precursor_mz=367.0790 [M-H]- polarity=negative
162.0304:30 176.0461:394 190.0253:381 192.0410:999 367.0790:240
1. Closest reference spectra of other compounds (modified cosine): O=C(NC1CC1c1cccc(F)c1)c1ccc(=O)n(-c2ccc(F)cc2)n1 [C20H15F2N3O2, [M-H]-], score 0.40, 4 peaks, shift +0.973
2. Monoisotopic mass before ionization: 368.0869
3. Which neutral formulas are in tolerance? C16H12N6O5 (-1.7 ppm), C8H17Cl2F3N8O (+2.3 ppm), C13H21FN2O5S2 (-3.6 ppm), C24H13FO3 (+3.8 ppm); 78 CHNOPSFCl formulas within 5 ppm
4. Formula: C16H12N6O5
5. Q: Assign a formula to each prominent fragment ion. 192.0410 C8H6N3O3-; 190.0253 C8H4N3O3-; 176.0461 C8H6N3O2-
6. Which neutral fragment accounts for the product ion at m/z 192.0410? C8H5N3O2
7. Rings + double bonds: 14
8. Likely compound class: Organoheterocyclic compounds / Benzimidazoles
9. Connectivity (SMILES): O=[N+]([O-])c1ccc2nc(COCc3nc4ccc([N+](=O)[O-])cc4[nH]3)[nH]c2c1
10. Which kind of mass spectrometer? Orbitrap ID-X
11. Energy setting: NCE 30
